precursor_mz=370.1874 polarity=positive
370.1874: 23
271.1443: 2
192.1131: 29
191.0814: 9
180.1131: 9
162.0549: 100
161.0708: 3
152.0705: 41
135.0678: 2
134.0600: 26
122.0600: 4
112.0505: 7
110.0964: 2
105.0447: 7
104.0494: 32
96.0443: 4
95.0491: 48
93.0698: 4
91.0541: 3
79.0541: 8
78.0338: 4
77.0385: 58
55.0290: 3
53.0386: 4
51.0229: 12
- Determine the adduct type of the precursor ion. [M+H]+
- Formulas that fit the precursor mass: C19H23N5O3 (+0.1 ppm), C11H25ClFN9O2 (-0.7 ppm), C16H30ClF2N3S (-4.3 ppm), C17H28N3O4P (-4.4 ppm), C18H28ClN3O3 (-4.9 ppm); 26 CHNOPSFCl formulas within 5 ppm
- Formula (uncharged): C19H23N5O3
- Annotated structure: Cn1c(C2C(C3CC3)CCN2C(=O)c2cnc3c(c2)CCOC3)n[nH]c1=O
- Instrument: Orbitrap ID-X, MSn scans merged into one pseudo-MS2
- Collision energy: stepped or merged NCE 20/30/40/60
